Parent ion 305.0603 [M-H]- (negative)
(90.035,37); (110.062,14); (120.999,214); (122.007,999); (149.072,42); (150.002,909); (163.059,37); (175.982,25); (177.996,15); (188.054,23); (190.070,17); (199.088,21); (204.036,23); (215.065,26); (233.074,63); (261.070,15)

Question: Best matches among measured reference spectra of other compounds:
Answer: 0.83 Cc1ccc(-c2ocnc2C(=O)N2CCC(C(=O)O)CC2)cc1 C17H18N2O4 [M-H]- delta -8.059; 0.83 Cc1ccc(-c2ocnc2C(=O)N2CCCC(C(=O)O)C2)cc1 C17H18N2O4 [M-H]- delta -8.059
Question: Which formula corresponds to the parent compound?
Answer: C14H14N2O4S
Question: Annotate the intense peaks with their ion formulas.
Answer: 150.002 C7H4NOS-; 122.007 C6H4NS-; 120.999 C6H3NS-
Question: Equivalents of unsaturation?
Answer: 9
Question: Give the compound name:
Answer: 1-[5-(thiophen-2-yl)-1,3-oxazole-4-amido]cyclopentane-1-carboxylic acid
Question: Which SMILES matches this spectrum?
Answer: O=C(NC1(C(=O)O)CCCC1)c1ncoc1-c1cccs1
Question: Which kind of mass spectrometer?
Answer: Bruker timsTOF Pro 2
Question: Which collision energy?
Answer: 40 eV
Question: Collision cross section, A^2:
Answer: 176.0
